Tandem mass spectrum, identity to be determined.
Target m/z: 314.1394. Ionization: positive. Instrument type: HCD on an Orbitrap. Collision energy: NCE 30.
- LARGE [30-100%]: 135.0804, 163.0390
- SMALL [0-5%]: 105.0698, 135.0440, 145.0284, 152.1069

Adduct [M+H]+ -> M = 314.1394 - 1.0073 = 313.1321 Da
Searched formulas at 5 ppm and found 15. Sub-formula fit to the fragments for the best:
C11H19N7O2S +0.1 ppm, 100%
C15H20FNO5 -1.4 ppm, 98%
C18H19NO4 +2.3 ppm, 100%
C8H20FN7O3S -3.6 ppm, 98%
C8H17F2N7O4 +3.6 ppm, 98%
Parsimony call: C18H19NO4 (+2.3 ppm, RDBE 10) beats C11H19N7O2S, which covers the fragments equally but needs more heteroatom kinds.
Observed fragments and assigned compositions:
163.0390 C9H7O3+, loss of C9H13NO; caffeoyl acylium
145.0284 C9H5O2+, loss of C9H15NO2
135.0804 C9H11O+, loss of C9H9NO3
Assign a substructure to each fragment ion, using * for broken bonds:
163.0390 *C(=O)C=Cc1ccc(O)c(O)c1
135.0804 *CCc1ccc(OC)cc1
Assigned: N-Caffeoyl O-methyltyramine / C18H19NO4 / C(Cc1ccc(OC)cc1)NC(=O)C=Cc1ccc(O)c(O)c1
Record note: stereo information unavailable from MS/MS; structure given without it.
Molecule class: Phenols
